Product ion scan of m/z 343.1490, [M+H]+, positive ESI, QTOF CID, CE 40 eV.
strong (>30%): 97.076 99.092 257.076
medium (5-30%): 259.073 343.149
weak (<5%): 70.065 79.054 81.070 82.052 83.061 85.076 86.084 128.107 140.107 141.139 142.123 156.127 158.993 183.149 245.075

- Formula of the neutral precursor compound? C16H23FN2O3S
- Propose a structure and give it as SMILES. O=S(=O)(c1ccc(F)cc1)N1CCN(CCC2CCCO2)CC1
